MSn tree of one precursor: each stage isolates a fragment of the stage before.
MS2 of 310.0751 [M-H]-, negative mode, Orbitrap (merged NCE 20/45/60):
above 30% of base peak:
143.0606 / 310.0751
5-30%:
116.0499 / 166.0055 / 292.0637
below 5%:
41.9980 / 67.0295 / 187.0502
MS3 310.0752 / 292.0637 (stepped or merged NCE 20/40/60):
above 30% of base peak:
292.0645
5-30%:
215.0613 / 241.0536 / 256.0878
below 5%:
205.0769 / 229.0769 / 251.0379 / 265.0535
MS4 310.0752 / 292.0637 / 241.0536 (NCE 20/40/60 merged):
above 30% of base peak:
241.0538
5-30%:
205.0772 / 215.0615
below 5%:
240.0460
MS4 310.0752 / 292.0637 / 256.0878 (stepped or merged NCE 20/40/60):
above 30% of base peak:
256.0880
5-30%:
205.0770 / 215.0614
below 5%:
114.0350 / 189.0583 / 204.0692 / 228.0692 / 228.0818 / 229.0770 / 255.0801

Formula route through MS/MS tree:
C17H13ClN3O-, minus H2O gives C17H11ClN3-, minus C3HN gives C14H10ClN2-
C17H13ClN3O-, minus H2O gives C17H11ClN3-, minus ClH gives C17H10N3-
- Which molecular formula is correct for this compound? C17H14ClN3O
- Can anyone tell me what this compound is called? N-(3-chloro-2-methylphenyl)-4-(1H-pyrazol-1-yl)benzamide
- Tentative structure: Cc1c(Cl)cccc1NC(=O)c1ccc(-n2cccn2)cc1
